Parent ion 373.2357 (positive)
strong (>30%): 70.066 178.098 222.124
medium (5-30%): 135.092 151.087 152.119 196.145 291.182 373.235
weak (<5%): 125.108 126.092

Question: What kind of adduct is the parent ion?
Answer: [M+H]+
Question: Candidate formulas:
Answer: C19H28N6O2 (+2.8 ppm), C19H36N2OS2 (+4.1 ppm), C27H29F (+8.3 ppm); 43 CHNOPSFCl formulas within 10 ppm
Question: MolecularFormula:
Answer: C19H28N6O2
Question: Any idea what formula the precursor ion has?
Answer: C19H29N6O2+
Question: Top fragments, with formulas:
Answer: 222.124 C11H16N3O2+, 178.098 C9H12N3O+, 70.066 C4H8N+
Question: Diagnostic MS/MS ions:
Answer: 70.066 = pyrrolinium (proline/pyrrolidine immonium)
Question: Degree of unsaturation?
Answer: 9
Question: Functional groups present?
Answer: urea; pyrrolidine; pyrazole
Question: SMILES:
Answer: CC(NC(=O)N1CCCC1c1cnn(C)c1)c1nc(C2CCCCC2)no1
Question: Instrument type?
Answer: Bruker timsTOF Pro 2
Question: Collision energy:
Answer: 20 eV
Question: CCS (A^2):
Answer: 195.6
